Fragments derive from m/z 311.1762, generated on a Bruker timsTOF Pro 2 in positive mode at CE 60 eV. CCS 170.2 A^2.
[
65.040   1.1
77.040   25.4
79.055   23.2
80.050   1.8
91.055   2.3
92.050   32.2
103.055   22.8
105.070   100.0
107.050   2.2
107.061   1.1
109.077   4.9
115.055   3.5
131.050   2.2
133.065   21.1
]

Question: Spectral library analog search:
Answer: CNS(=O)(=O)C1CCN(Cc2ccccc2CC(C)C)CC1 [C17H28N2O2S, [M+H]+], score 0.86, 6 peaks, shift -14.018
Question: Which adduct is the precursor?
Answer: [M+H]+
Question: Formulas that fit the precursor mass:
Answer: C19H22N2O2 (+2.6 ppm), C14H28FO4P (-6.5 ppm), C15H28ClFO3 (-7.0 ppm); 25 CHNOPSFCl formulas within 10 ppm
Question: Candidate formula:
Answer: C19H22N2O2
Question: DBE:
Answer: 10
Question: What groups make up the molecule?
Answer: amide, benzene ring, pyridine
Question: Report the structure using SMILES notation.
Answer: C(c1ccccn1)N(C(=O)C1CCc2ccccc2O1)C(C)C
